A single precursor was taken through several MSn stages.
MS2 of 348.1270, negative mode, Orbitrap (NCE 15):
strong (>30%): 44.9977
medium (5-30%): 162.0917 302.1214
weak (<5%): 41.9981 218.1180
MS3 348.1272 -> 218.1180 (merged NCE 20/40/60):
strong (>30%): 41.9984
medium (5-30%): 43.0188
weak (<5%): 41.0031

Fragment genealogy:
C18H22NO4S- -(C5H6O2S)-> C13H16NO2-
Anyone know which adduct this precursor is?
[M+HCOO]-
Top-ranked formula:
C17H21NO2S
What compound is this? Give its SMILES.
CCC(C(=O)NCCC(O)c1cccs1)c1ccccc1
